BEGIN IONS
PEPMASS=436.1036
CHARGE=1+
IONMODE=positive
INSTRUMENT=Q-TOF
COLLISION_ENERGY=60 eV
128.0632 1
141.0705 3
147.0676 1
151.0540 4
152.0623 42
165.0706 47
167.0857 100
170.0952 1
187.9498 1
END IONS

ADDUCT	[M+H]+
FORMULA	C23H22BrN3O
SMILES	O=C(c1cncc(Br)c1)N1CCN(C(c2ccccc2)c2ccccc2)CC1
NAME	1-(5-bromopyridine-3-carbonyl)-4-(diphenylmethyl)piperazine
